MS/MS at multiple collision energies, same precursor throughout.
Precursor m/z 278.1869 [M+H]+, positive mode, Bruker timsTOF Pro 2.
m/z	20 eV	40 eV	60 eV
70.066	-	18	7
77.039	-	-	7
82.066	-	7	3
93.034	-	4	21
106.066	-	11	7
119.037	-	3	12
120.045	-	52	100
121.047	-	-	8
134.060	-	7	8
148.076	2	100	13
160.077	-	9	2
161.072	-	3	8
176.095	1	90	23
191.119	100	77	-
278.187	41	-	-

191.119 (C11H15N2O+) is most intense at low collision energy but is overtaken by 120.045 (C7H6NO+) at high collision energy.
FORMULA	C15H23N3O2
NAME	3-[4-(2-hydroxyphenyl)piperazin-1-yl]-N,N-dimethylpropanamide
SMILES	c1cccc(O)c1N1CCN(CCC(=O)N(C)C)CC1
